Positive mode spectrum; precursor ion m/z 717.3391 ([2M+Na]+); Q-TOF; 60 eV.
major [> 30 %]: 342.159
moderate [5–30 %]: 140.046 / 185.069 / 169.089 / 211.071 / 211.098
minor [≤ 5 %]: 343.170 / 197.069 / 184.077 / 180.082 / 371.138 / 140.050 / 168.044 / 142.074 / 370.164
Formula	C20H21N5O
Smiles	Cc1ccc(-c2nnn(CC(=O)NC3CC3c3ccccc3C)n2)cc1
